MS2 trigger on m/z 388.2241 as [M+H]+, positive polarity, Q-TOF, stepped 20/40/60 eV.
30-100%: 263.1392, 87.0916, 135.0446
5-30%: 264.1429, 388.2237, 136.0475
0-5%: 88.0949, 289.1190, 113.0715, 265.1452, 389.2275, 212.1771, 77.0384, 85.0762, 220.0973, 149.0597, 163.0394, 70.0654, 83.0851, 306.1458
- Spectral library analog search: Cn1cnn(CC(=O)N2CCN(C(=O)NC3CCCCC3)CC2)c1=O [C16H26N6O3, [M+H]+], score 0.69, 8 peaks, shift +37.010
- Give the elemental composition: C21H29N3O4
- Which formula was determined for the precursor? C21H30N3O4+
- Which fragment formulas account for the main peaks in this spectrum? 263.1392 C14H19N2O3+; 135.0446 C8H7O2+; 87.0916 C4H11N2+
- Exam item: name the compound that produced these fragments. 4-[3-(1,3-dioxaindan-5-yl)propanoyl]-N-cyclohexylpiperazine-1-carboxamide
- Report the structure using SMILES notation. O=C(CCc1ccc2c(c1)OCO2)N1CCN(C(=O)NC2CCCCC2)CC1
